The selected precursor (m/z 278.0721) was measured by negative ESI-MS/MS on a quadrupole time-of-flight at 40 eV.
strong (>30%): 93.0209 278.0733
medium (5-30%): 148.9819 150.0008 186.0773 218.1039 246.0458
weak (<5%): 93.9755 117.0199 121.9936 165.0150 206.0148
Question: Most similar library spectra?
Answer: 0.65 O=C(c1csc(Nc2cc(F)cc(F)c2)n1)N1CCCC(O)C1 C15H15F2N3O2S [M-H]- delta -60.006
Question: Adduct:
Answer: [M-H]-
Question: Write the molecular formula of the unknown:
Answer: C11H13N5O2S
Question: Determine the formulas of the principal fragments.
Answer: 246.0458 C10H8N5OS-; 206.0148 C7H4N5OS-; 150.0008 C7H4NOS-; 121.9936 C5H2N2S-; 93.9755 C4NS-
Question: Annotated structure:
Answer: COC1CCN(C(=O)c2csc(-c3nnc[nH]3)n2)C1
Question: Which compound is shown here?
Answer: 3-{4-[(3R)-3-methoxypyrrolidine-1-carbonyl]-1,3-thiazol-2-yl}-4H-1,2,4-triazole
